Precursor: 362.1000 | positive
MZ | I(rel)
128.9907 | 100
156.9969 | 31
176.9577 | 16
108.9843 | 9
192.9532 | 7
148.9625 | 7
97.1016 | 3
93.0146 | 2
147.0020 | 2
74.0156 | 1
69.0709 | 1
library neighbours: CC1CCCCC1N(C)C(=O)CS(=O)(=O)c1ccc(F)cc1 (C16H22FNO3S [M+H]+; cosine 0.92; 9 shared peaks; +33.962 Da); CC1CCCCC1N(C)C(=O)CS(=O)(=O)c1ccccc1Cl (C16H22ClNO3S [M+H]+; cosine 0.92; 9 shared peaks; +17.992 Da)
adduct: [M+H]+
formula: C16H21ClFNO3S
fragments: 176.9577 C6H3ClFOS+, 156.9969 C6H5O3S+, 128.9907 C6H3ClF+
groups: amide, sulfone, benzene ring, aryl fluoride, aryl chloride
name: 2-(3-chloro-4-fluorobenzenesulfonyl)-N-methyl-N-(2-methylcyclohexyl)acetamide
smiles: CC1CCCCC1N(C)C(=O)CS(=O)(=O)c1ccc(F)c(Cl)c1
instrument: Bruker timsTOF Pro 2
collision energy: 60 eV
ccs: 181.4
